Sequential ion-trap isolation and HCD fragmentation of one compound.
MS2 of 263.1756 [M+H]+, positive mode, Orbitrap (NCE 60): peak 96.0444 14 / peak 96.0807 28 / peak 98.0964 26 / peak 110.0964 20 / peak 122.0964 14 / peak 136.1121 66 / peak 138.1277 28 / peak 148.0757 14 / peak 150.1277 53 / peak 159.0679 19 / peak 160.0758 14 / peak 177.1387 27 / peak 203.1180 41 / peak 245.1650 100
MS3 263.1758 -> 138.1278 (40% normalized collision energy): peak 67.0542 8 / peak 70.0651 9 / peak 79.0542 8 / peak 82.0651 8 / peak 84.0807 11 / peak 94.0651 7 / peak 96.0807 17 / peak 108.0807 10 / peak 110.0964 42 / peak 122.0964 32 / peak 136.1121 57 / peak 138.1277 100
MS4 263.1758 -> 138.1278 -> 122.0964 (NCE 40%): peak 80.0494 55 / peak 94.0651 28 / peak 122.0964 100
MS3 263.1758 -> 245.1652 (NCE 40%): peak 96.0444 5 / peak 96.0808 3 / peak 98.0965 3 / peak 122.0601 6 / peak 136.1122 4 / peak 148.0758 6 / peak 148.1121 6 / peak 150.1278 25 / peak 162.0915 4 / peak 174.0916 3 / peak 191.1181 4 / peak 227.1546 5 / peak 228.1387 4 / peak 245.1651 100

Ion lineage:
C15H23N2O2+ -(C6H7NO2)-> C9H16N+ -(CH4)-> C8H12N+
C15H23N2O2+ -(H2O)-> C15H21N2O+
Candidate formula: C15H22N2O2
Translate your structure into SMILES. O=C1C=CCC2C3CCC[N+]4([O-])CCCC(CN12)C34
Common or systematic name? Oxysophocarpine
